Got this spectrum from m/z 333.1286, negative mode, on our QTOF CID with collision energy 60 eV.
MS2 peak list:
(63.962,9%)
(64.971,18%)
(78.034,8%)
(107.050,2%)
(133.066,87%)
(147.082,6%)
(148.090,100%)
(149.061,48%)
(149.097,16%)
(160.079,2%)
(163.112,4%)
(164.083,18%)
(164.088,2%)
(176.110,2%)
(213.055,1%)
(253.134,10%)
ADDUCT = [M-H]-
FORMULA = C17H22N2O3S
SMILES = COc1cc(C)c(S(=O)(=O)NCc2ccncc2)cc1C(C)C
